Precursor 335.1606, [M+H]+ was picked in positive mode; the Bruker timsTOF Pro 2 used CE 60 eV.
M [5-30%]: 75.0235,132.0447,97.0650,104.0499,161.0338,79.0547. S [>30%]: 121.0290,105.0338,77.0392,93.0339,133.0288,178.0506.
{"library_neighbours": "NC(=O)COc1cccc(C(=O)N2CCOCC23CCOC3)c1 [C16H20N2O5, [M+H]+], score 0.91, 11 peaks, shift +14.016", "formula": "C17H22N2O5", "fragments": "133.0288 C8H5O2+; 121.0290 C7H5O2+; 105.0338 C7H5O+; 93.0339 C6H5O+; 77.0392 C6H5+", "smiles": "NC(=O)COc1cccc(C(=O)N2CCOC3(CCCOC3)C2)c1"}
